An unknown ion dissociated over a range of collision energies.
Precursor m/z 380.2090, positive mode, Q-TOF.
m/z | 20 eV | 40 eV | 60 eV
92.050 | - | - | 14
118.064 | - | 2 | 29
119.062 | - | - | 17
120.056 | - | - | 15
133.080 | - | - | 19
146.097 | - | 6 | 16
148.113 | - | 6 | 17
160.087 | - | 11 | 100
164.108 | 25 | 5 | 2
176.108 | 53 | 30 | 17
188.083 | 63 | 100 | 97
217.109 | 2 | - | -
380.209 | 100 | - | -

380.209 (C21H26N5O2+) dominates at low energy and 160.087 (C9H10N3+) at high energy.
1. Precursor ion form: [M+H]+
2. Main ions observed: 188.083 C10H10N3O+, 176.108 C11H14NO+, 164.108 C10H14NO+, 160.087 C9H10N3+, 148.113 C10H14N+, 146.097 C10H12N+, 119.062 C7H7N2+, 118.064 C8H8N+
3. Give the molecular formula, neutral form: C21H25N5O2
4. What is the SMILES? Cc1nc2c(cc1C(=O)NCc1ccccc1N1CCOCC1)c(C)nn2C
5. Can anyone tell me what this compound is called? 1,3,6-trimethyl-N-{[2-(morpholin-4-yl)phenyl]methyl}-1H-pyrazolo[3,4-b]pyridine-5-carboxamide
